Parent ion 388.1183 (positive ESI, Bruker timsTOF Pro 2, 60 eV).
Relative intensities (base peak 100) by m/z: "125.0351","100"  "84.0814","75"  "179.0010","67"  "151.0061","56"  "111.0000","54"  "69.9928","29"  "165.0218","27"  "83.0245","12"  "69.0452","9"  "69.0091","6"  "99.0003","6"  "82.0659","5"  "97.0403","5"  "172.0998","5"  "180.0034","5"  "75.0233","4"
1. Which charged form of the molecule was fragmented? [M+H]+
2. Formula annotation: C18H18ClN5O3
3. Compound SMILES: Cc1cc(NC(=O)N2CCCC(c3nc(-c4ccc(Cl)cc4)no3)C2)no1
